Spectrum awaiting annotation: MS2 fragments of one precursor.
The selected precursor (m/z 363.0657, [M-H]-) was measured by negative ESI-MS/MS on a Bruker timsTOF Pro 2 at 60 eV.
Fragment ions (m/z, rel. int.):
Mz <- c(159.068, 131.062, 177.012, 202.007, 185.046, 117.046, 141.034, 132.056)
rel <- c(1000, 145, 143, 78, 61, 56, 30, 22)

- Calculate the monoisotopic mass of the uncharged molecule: 364.0727
- What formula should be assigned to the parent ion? C19H12ClN4O2-
- What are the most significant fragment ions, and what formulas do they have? 202.007 C11H5ClNO-, 185.046 C9H5N4O-, 177.012 C10H6ClO-, 159.068 C8H7N4-, 141.034 C10H5O-
- Which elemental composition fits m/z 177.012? C10H6ClO-
- Proposed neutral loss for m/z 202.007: C8H7N3O
- Give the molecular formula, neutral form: C19H13ClN4O2
- Total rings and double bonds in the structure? 15
- Contained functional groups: amide, phenol, benzene ring, aryl chloride
- Structure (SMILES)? c1cccc2c(O)c(C(=O)Nc3cccc(-c4nnc[nH]4)c3)cc(Cl)c12
